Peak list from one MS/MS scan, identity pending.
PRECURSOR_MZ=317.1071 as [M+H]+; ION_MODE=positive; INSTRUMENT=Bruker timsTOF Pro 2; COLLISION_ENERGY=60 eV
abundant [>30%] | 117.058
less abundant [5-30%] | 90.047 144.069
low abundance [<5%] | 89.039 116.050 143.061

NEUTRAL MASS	316.0994
PRECURSOR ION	C15H17N4O2S+
FRAGMENTS	144.069 C9H8N2+
FORMULA	C15H16N4O2S
RDBE	10
GROUPS	aniline nitrogen, sulfonamide, benzene ring, pyridine, imidazole
SMILES	CC(C)n1cnc(S(=O)(=O)Nc2ccc3ncccc3c2)c1
